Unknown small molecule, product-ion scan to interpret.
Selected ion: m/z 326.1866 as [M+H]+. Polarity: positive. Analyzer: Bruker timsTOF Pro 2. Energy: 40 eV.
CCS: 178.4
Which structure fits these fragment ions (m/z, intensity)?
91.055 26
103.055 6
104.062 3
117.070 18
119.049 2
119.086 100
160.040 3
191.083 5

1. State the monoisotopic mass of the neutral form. 325.1790
2. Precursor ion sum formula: C19H24N3O2+
3. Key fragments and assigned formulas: 191.083 C10H11N2O2+, 160.040 C9H6NO2+, 119.086 C9H11+, 117.070 C9H9+, 103.055 C8H7+, 91.055 C7H7+
4. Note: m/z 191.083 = C10H11N2O2+
5. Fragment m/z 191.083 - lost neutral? C9H13N
6. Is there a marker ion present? 91.055 = benzyl/tropylium
7. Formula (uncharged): C19H23N3O2
8. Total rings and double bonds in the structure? 10
9. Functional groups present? amide, urea, benzene ring
10. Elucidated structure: CCc1ccc(CNC(=O)NCc2cccc(C(=O)NC)c2)cc1
